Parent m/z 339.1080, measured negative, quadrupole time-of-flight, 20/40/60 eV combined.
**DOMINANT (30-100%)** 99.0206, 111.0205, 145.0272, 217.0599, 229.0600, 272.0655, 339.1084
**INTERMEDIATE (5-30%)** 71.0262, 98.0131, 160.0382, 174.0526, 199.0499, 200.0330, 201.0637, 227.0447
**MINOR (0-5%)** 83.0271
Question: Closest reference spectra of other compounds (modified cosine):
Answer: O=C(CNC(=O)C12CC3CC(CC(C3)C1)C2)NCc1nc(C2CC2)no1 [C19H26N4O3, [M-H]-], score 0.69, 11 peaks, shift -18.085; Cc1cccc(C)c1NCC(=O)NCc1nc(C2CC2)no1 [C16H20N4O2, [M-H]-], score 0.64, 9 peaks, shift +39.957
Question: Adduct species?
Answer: [M-H]-
Question: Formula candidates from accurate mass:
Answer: C10H18F6N4S (-1.1 ppm), C15H15F3N4O2 (+1.7 ppm), C19H23Cl2F (-2.4 ppm); 77 CHNOPSFCl formulas within 10 ppm
Question: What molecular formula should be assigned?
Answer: C15H15F3N4O2
Question: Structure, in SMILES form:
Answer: O=C(CNc1cccc(C(F)(F)F)c1)NCc1nc(C2CC2)no1
